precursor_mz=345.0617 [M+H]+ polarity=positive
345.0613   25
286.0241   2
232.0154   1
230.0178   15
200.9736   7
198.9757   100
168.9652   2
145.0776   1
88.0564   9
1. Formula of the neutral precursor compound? C14H18BrFN2O2
2. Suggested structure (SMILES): COc1ccc(Br)cc1CN(C)C(=O)C1CC(F)CN1
3. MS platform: Bruker timsTOF Pro 2
4. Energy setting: 20 eV
5. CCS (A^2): 172.9
